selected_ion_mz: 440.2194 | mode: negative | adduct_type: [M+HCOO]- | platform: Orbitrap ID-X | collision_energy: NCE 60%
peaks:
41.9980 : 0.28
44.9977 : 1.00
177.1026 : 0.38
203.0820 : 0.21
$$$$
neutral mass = 395.2209
precursor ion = C24H30N3O5-
diagnostic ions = 41.9980 = cyanate
formula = C23H29N3O3
rdbe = 11
smiles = CC(NC(=O)C(c1ccccc1)N1CCC(O)CC1)C(=O)NCc1ccccc1
